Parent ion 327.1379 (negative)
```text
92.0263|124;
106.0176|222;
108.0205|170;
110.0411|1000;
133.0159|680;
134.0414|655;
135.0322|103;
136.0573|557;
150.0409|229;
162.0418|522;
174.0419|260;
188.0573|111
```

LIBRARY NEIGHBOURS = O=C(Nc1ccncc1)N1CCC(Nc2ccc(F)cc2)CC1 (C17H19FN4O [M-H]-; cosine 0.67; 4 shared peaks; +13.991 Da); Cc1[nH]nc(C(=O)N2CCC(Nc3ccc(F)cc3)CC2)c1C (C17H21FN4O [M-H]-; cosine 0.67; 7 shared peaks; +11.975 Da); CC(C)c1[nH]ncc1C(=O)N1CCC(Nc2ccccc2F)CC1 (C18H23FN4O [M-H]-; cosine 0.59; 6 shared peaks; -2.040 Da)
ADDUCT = [M-H]-
NEUTRAL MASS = 328.1448
CANDIDATE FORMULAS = C13H26F2N2OS2 (-0.9 ppm), C16H17FN6O (+1.2 ppm), C16H20N6S (-5.6 ppm); 50 CHNOPSFCl formulas within 10 ppm
FORMULA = C16H17FN6O
FRAGMENTS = 188.0573 C8H6N5O-; 174.0419 C7H4N5O-; 162.0418 C6H4N5O-; 150.0409 C5H4N5O-; 136.0573 C8H7FN-; 134.0414 C8H5FN-; 133.0159 C5HN4O-; 110.0411 C6H5FN-
GROUPS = aniline nitrogen, benzene ring, piperidine, pyrazole, pyrimidine, aryl fluoride
SMILES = c1(F)ccc(NC2CCN(c3nc(=O)c4cn[nH]c4[nH]3)CC2)cc1
NAME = 6-{4-[(4-fluorophenyl)amino]piperidin-1-yl}-1H,4H,7H-pyrazolo[3,4-d]pyrimidin-4-one
INSTRUMENT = Bruker timsTOF Pro 2
COLLISION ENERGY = 60 eV
CCS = 187.4
